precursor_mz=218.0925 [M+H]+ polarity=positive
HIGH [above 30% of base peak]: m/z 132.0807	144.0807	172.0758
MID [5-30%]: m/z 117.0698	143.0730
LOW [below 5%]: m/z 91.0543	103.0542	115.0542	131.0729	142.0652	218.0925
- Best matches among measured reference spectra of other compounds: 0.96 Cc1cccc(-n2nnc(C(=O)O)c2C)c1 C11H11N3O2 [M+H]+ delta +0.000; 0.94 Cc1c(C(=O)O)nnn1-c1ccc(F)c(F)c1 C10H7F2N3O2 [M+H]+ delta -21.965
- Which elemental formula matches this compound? C11H11N3O2
- Determine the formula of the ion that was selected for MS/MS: C11H12N3O2+
- Hydrogen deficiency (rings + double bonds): 8
- In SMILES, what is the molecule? Cc1ccc(-n2nnc(C(=O)O)c2C)cc1
- Instrument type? Orbitrap ID-X
- Which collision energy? 30% (normalized)
